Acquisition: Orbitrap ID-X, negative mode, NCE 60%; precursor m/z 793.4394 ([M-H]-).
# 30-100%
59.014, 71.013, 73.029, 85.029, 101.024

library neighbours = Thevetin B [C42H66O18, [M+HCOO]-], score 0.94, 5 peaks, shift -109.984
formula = C42H66O14
class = Prenol lipids / Terpene glycosides
np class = Terpenoids / Triterpenoids
smiles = CC1CCC2(C(=O)O)CCC3(C(=O)O)C(=CCC4C5(C)CCC(OC6OC(C)C(O)C(OC7OC(CO)C(O)C(O)C7O)C6O)C(C)(C)C5CCC43C)C2C1C
name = Quinovic acid glycoside 2
